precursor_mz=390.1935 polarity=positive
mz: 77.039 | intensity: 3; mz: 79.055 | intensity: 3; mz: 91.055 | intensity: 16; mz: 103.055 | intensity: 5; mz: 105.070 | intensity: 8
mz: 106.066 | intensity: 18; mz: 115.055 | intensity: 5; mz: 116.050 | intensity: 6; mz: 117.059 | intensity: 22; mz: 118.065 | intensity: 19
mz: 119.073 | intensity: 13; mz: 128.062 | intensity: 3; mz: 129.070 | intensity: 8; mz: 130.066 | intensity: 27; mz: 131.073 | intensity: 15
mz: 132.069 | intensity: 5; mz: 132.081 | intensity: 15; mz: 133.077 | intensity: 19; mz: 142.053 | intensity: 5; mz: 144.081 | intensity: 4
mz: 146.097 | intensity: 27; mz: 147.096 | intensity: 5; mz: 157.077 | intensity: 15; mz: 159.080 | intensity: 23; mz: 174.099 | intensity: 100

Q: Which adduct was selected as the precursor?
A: [M+H]+
Q: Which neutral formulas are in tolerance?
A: C16H29Cl2N7 (+0.2 ppm), C14H27F4N5OS (-2.6 ppm), C22H23N5O2 (+2.7 ppm); 76 CHNOPSFCl formulas within 10 ppm
Q: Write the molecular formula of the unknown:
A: C22H23N5O2
Q: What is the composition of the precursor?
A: C22H24N5O2+
Q: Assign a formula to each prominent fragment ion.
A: 159.080 C11H11O+, 146.097 C10H12N+, 133.077 C8H9N2+, 130.066 C9H8N+, 118.065 C8H8N+, 117.059 C8H7N+, 106.066 C7H8N+, 91.055 C7H7+
Q: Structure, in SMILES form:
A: Cn1cc(-c2ccccc2)c(NC(=O)NCc2cccc(N3CCCC3=O)c2)n1
Q: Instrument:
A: Bruker timsTOF Pro 2
Q: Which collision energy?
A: 60 eV
Q: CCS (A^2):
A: 191.6
